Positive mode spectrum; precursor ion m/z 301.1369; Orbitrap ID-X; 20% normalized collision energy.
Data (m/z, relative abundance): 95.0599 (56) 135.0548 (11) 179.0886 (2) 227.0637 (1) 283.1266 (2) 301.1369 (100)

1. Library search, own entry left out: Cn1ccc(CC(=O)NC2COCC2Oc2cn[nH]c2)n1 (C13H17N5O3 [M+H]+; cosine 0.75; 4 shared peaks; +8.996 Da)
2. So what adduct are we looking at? [M+H]+
3. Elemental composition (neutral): C17H20N2OS
4. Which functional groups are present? amide; thioether; benzene ring; pyridine
5. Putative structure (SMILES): CC(C)(C)c1ccc(SCC(=O)Nc2ccccn2)cc1
6. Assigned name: 2-[(4-tert-butylphenyl)sulfanyl]-N-(pyridin-2-yl)acetamide
